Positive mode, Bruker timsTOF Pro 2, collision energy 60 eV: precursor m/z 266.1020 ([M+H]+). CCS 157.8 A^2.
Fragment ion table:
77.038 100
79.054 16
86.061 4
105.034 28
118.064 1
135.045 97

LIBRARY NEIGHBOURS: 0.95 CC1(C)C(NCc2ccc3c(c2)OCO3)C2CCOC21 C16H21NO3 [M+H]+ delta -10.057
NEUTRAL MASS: 265.0950
FORMULA: C13H15NO5
FRAGMENTS: 135.045 C8H7O2+, 105.034 C7H5O+, 86.061 C4H8NO+, 79.054 C6H7+, 77.038 C6H5+
GROUPS: carboxylic acid, amide, benzene ring
SMILES: CN(CCC(=O)O)C(=O)Cc1ccc2c(c1)OCO2
